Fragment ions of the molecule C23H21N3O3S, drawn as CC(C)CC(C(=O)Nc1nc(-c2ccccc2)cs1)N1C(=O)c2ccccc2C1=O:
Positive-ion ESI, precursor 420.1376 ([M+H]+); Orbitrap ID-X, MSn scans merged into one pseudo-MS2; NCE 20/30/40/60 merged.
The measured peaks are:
mz,intensity,formula
51.0229,20,
69.0697,5,C5H9+
77.0385,38,C6H5+
91.0541,16,C7H7+
95.0491,18,C6H7O+
104.0256,6,C7H4O+
104.0494,3,C7H6N+
105.0334,23,C7H5O+
105.0446,6,
130.0286,9,C8H4NO+
133.0283,28,C8H5O2+
135.0262,7,
148.0391,6,C8H6NO2+
150.0371,3,
160.0392,100,C9H6NO2+
174.0549,5,C10H8NO2+
177.0481,28,C9H9N2S+
216.1020,48,C13H14NO2+
374.1318,3,C22H20N3OS+
420.1376,41,C23H22N3O3S+
